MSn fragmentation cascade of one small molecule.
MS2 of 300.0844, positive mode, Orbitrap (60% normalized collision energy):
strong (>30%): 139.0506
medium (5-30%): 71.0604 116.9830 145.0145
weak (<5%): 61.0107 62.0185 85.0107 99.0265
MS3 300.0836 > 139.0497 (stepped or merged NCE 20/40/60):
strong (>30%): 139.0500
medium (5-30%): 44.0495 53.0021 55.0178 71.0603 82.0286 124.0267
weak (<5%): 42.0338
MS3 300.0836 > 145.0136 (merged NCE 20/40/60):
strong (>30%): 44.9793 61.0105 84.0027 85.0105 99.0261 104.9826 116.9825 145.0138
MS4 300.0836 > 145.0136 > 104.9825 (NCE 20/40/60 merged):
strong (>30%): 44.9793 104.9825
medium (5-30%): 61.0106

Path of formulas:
C12H18N3O2S2+ -(C6H11NS2)-> C6H7N2O2+
C12H18N3O2S2+ -(C6H9N3O2)-> C6H9S2+ -(C3H4)-> C3H5S2+
Adduct	[M+H-H2O]+
Formula	C12H19N3O3S2
Smiles	S1CCSCC(O)(CNC(=O)c2cn(C)nc2OC)C1
